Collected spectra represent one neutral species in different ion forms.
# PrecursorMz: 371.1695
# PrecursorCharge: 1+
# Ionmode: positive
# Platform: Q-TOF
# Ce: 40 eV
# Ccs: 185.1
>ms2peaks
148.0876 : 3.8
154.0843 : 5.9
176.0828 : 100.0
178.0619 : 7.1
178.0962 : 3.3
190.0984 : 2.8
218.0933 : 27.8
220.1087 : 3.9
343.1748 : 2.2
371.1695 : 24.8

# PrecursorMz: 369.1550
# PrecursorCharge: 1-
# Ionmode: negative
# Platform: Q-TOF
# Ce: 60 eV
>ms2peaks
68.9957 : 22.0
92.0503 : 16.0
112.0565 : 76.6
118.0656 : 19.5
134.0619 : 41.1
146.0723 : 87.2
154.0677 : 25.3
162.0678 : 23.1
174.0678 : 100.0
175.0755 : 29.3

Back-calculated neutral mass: 370.1622 from 371.1695 as [M+H]+, 370.1623 from 369.1550 as [M-H]-.
Identify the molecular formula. C17H21F3N4O2. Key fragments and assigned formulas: from the [M+H]+ precursor, 220.1087 C11H14N3O2+, 218.0933 C11H12N3O2+, 178.0962 C9H12N3O+, 154.0843 C6H11F3N+. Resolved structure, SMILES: Cc1nc2cc(O)nn2c(C)c1CCC(=O)N1CCC(C(F)(F)F)CC1.
